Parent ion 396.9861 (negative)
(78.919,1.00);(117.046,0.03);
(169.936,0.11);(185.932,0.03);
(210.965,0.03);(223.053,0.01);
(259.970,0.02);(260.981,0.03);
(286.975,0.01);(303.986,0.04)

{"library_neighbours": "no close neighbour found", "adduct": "[M-H]-", "neutral_mass": "397.9936", "formula": "C15H15BrN2O4S", "precursor_ion": "C15H14BrN2O4S-", "diagnostic_ions": "78.919 = bromide", "smiles": "CCOc1cc(S(=O)(=O)Nc2ccccc2C(N)=O)ccc1Br", "instrument": "Bruker timsTOF Pro 2", "collision_energy": "60 eV", "ccs": "180.5"}
